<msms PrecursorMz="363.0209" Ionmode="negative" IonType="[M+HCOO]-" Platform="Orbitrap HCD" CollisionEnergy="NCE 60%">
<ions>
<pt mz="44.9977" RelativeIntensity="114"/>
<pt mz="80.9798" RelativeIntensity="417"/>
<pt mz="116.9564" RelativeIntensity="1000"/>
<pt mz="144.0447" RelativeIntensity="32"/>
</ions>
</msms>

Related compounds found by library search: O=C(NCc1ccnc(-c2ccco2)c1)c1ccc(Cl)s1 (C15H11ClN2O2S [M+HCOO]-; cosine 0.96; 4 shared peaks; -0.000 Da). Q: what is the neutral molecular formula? C15H11ClN2O2S. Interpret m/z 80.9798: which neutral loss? C12H11ClN2O4. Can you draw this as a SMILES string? n1cc(CNC(=O)c2ccc(Cl)s2)cc(-c2ccoc2)c1.
